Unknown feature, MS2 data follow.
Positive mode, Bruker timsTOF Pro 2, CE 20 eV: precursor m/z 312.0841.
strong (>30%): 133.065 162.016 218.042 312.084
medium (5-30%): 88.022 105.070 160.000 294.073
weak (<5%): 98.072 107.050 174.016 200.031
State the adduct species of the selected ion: [M+H]+. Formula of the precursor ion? C13H18N3O2S2+. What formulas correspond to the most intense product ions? 294.073 C13H16N3OS2+, 218.042 C7H12N3OS2+, 200.031 C7H10N3S2+, 162.016 C4H8N3S2+, 160.000 C4H6N3S2+, 133.065 C9H9O+, 105.070 C8H9+. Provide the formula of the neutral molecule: C13H17N3O2S2. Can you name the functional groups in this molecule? alcohol; aniline nitrogen; thioether; benzene ring. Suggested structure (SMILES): CCNc1nnc(SCC(O)COc2ccccc2)s1.
